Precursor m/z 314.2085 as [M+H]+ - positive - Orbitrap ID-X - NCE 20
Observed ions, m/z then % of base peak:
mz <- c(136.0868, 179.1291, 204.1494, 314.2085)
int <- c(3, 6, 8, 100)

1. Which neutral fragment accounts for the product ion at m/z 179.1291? C7H9N3
2. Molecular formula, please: C16H23N7
3. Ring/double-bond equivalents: 9
4. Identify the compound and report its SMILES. n1ccnc(C)c1N1CCN(c2nc(C)cc(N(C)C)n2)CC1
